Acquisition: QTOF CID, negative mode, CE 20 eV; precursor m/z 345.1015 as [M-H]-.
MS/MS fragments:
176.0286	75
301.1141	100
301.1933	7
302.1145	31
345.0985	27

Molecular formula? C18H19ClN2O3
Identify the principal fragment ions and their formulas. 301.1141 C17H18ClN2O-; 176.0286 C10H7ClN-
Which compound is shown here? 2-[1-(6-chloro-2-methylquinoline-8-carbonyl)piperidin-2-yl]acetic acid
Structure, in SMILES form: Cc1ccc2cc(Cl)cc(C(=O)N3CCCCC3CC(=O)O)c2n1
